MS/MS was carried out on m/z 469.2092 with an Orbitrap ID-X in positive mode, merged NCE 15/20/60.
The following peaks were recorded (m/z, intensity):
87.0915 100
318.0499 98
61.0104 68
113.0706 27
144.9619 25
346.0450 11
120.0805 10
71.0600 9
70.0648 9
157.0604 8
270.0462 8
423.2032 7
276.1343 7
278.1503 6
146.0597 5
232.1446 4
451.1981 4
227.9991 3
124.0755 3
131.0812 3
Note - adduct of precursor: [M+H]+. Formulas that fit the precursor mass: C18H29F4N6O2P (-1.4 ppm), C24H28N4O6 (+2.2 ppm), C20H27F3N8S (-2.6 ppm); 117 CHNOPSFCl formulas within 5 ppm. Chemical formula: C24H28N4O6. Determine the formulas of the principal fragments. 120.0805 C8H10N+; 113.0706 C5H9N2O+; 87.0915 C4H11N2+; 71.0600 C3H7N2+; 70.0648 C4H8N+. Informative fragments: 120.0805 = phenylalanine immonium. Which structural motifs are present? carboxylic acid, urea, benzene ring, piperazine. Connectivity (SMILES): O=C(O)C(Cc1ccccc1)NC(=O)N1CCN(C(=O)NC(Cc2ccccc2)C(=O)O)CC1.
